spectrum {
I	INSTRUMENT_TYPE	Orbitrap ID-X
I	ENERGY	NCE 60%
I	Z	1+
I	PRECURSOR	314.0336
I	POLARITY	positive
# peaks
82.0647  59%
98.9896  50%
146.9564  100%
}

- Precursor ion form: [M+H]+
- Suggest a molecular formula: C13H15NO2S3
- Determine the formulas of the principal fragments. 146.9564 C4H3O2S2+; 82.0647 C5H8N+
- Precursor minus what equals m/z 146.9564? C9H13NS
- Index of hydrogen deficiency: 7
- Deduced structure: O=S(=O)(c1cccs1)N1CCC(c2cccs2)CC1
